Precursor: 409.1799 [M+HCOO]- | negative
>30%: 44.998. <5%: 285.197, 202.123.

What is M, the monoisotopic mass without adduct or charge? 364.1821
Composition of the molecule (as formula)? C19H28N2O3S
Instrument: Orbitrap ID-X
Energy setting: 60% (normalized)
